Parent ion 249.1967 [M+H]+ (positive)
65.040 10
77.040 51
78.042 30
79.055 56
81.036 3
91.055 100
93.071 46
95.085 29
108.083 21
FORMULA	C15H24N2O
PRECURSOR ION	C15H25N2O+
FRAGMENTS	91.055 C7H7+, 79.055 C6H7+, 77.040 C6H5+
RDBE	5
GROUPS	amide; primary amine
SMILES	NC1CC2CC(C(=O)NC3CCC=CCC3)CC12
INSTRUMENT	Bruker timsTOF Pro 2
COLLISION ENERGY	60 eV
CCS	164.4
